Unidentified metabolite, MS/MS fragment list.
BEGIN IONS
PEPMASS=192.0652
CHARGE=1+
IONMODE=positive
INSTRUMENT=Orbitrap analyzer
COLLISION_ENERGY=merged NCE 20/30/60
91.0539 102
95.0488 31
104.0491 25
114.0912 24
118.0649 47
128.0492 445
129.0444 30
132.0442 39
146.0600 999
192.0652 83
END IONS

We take [M+H]+, so the intact neutral weighs 192.0652 - 1.0073 = 191.0579 Da.
3 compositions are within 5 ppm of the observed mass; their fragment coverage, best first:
C10H9NO3 -1.7 ppm, 97%
C8H11F2NS -0.5 ppm, 6%
C5H10ClN5O +2.8 ppm, 2%
m/z 146.0600 fits C9H8NO+ from C10H9NO3 but has no sub-formula in C8H11F2NS.
The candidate C10H9NO3 wins on explained fragment intensity; error -1.7 ppm, RDBE 7.
The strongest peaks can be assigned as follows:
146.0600 C9H8NO+, loss of formic acid (or H2O + CO) (CH2O2)
132.0442 C8H6NO+, loss of C2H4O2
128.0492 C9H6N+, loss of CH4O3
118.0649 C8H8N+, loss of C2H2O3
91.0539 C7H7+, loss of C3H3NO3; benzyl/tropylium
Fragment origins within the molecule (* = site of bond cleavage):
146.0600 *C1CC(=O)Nc2ccccc21
132.0442 *CC(=O)Nc1ccccc1*
Spectrum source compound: O=C1CC(C(=O)O)c2ccccc2N1, C10H9NO3.
Compound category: Quinolines and derivatives
